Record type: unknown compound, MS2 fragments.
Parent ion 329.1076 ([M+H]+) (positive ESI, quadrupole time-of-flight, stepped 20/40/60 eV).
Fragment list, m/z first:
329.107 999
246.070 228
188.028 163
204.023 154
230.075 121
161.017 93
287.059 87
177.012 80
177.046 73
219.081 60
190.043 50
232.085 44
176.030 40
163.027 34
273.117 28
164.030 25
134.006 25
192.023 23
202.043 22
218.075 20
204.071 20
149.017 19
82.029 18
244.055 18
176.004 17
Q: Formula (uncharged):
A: C16H16N4O2S
Q: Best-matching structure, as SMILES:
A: Cc1cc(C(=O)Nc2ccc3nc(N4CCCC4)sc3c2)on1
